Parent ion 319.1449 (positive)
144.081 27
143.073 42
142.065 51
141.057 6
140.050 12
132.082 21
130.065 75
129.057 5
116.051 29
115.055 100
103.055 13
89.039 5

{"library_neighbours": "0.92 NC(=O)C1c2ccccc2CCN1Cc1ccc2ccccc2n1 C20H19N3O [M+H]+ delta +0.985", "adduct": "[M+H]+", "formula": "C20H18N2O2", "precursor_ion": "C20H19N2O2+", "fragments": "143.073 C10H9N+, 142.065 C10H8N+, 130.065 C9H8N+, 116.051 C8H6N+, 115.055 C9H7+", "smiles": "O=C(O)C1Cc2ccccc2CN1Cc1cncc2ccccc12", "instrument": "Bruker timsTOF Pro 2", "collision_energy": "60 eV", "ccs": "177.6"}
